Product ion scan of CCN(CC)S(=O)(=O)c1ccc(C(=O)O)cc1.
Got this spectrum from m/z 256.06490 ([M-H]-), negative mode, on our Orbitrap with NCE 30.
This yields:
63.96201 21 O2S-
64.96982 6 HO2S-
136.04350 34 C4H10NO2S-
139.99344 40 C6H4O2S-
141.00136 10 C6H5O2S-
184.04346 100 C8H10NO2S-
212.07440 5 C10H14NO2S-
256.06476 3 C11H14NO4S-
